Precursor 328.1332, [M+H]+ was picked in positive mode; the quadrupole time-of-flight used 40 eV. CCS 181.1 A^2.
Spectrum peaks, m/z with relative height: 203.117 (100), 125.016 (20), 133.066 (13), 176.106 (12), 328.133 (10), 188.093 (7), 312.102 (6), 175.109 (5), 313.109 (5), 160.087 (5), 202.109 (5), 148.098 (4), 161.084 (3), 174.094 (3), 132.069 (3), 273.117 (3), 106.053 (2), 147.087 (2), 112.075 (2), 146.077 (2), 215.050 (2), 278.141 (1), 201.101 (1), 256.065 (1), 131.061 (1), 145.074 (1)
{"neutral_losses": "CH3 (a methyl radical) to 313.109", "formula": "C17H18ClN5", "rdbe": "11", "groups": "aniline nitrogen; benzene ring; aryl chloride", "smiles": "CN(C)c1ncn(-c2cccc(NCc3cccc(Cl)c3)c2)n1"}
